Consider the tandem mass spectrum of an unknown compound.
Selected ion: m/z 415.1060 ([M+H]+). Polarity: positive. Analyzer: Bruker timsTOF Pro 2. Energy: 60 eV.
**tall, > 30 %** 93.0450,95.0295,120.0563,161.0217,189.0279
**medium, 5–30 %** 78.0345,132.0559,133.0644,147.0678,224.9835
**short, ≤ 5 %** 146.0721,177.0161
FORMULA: C17H17F3N4O3S
RDBE: 10
SMILES: O(c1ccc(S(=O)(=O)NC(CCC)c2nnc3ccccn23)cc1)C(F)(F)F
